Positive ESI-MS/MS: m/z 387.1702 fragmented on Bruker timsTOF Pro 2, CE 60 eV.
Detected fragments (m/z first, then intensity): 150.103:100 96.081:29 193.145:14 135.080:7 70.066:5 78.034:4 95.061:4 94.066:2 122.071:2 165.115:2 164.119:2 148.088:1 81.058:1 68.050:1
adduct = [M+H]+
formula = C19H23ClN6O
smiles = c1cc(Cl)ccc1-c1noc(CCN2CCC(c3n[nH]c(CC)n3)CC2)n1
